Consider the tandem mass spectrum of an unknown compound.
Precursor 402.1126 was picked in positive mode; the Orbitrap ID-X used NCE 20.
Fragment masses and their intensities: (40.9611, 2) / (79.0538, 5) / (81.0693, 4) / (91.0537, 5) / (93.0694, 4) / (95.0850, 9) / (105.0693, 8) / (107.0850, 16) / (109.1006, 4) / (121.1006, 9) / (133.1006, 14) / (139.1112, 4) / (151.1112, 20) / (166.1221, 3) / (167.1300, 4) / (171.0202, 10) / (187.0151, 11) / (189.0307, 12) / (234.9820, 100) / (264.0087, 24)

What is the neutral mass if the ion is [M+H]+? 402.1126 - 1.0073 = 401.1053 Da.
Mass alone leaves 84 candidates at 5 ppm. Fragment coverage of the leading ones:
C12H25ClN5O4PS 0.0 ppm, 99%
C12H19N9O3S2 +0.2 ppm, 99%
C16H26ClF2NO2S2 -2.1 ppm, 99%
C21H21Cl2N3O -2.1 ppm, 91%
C18H24ClNO5S -2.6 ppm, 99%
C18H24ClNO5S and C12H19N9O3S2 explain the fragments about equally well. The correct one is C18H24ClNO5S (-2.6 ppm, RDBE 7).
Assign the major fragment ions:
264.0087 C9H11ClNO4S+, loss of C9H14O
234.9820 C8H8ClO4S+, loss of C10H17NO
171.0202 C8H8ClO2+, loss of C10H17NO3S
151.1112 C10H15O+, loss of C8H10ClNO4S
133.1006 C10H13+, loss of C8H12ClNO5S
107.0850 C8H11+, loss of C10H14ClNO5S
95.0850 C7H11+, loss of C11H14ClNO5S
Rough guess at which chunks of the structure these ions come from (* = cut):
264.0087 *CN(*)S(=O)(=O)c1cc(OC)c(OC)cc1Cl
234.9820 *S(=O)(=O)c1cc(OC)c(OC)cc1Cl
171.0202 *c1cc(OC)c(OC)cc1Cl
151.1112 *CC1(C(*)C2CC2)CCOCC1
The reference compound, COc1cc(Cl)c(S(=O)(=O)N2CC3(CCOCC3)C2C2CC2)cc1OC, has the formula C18H24ClNO5S.
